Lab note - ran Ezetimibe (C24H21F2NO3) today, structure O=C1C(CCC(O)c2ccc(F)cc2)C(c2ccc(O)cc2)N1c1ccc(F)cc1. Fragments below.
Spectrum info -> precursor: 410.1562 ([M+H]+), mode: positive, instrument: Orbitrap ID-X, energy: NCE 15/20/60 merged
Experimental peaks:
55.0176 23 C3H3O+
79.0539 29 C6H7+
105.0696 339 C8H9+
107.0488 62 C7H7O+
109.0445 81 C7H6F+
115.0539 327 C9H7+
119.0489 22 C8H7O+
133.0644 999 C9H9O+
135.0600 888 C9H8F+
147.0436 118 C9H7O2+
161.0593 58 C10H9O2+
201.0709 21 C13H10FO+
392.1456 177 C24H20F2NO2+
